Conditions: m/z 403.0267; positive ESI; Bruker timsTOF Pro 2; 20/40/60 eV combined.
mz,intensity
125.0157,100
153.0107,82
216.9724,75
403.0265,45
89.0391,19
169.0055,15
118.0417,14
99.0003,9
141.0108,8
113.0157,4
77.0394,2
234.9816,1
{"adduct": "[M+H]+", "formula": "C17H11ClN4O4S", "smiles": "c1(S(=O)(=O)Nc2nnc(-c3cccc(C#N)c3)o2)cc(Cl)cc2c1OCC2"}
